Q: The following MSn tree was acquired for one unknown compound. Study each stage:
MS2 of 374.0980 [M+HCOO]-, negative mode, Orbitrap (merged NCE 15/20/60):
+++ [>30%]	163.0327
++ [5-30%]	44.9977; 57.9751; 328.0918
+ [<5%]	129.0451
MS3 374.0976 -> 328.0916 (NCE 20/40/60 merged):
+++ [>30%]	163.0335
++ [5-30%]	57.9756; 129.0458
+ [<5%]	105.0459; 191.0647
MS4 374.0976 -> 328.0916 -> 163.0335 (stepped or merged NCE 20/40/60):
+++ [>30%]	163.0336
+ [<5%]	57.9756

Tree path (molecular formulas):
C18H17FN3O3S- -(CH2O2)-> C17H15FN3OS- -(C9H8FNO)-> C8H7N2S-
1. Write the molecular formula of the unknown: C17H16FN3OS
2. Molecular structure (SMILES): Cc1cc(C)c(C#N)c(SCCC(=O)Nc2ccc(F)cc2)n1
3. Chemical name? 3-[(3-cyano-4,6-dimethyl-2-pyridinyl)sulfanyl]-N-(4-fluorophenyl)propanamide
